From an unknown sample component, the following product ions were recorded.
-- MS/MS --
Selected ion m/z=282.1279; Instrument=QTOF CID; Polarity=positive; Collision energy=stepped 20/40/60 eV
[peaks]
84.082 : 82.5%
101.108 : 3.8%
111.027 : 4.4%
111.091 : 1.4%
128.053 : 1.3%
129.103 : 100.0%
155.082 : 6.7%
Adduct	[M+H]+
Formula	C13H19N3O2S
Name	1-(2-oxoazepan-3-yl)-3-[2-(thiophen-2-yl)ethyl]urea
Smiles	O=C(NCCc1cccs1)NC1CCCCNC1=O
